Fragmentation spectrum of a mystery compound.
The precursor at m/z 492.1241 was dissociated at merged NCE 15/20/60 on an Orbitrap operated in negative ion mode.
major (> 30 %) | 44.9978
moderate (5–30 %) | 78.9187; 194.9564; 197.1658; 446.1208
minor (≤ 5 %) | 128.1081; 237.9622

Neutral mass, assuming [M+HCOO]-: 492.1241 - 44.9982 = 447.1259 Da.
Allowing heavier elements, C20H26BrN5O2 fits at -2.4 ppm (RDBE 10).
Working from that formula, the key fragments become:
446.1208 C20H25BrN5O2-, loss of formic acid from the adduct (CH2O2)
197.1658 C11H21N2O-, loss of C10H6BrN3O3
128.1081 C7H14NO-, loss of C14H13BrN4O3
78.9187 Br-, loss of C21H27N5O4; bromide
Here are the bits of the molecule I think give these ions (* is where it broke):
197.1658 *N1CCCC(C(=O)NC(C)CCC)C1
128.1081 *C(*)C(=O)NC(C)CCC
Formula C20H26BrN5O2 - structure CCCC(C)NC(=O)C1CCCN(C(=O)c2ccc(Br)cc2-n2cncn2)C1.
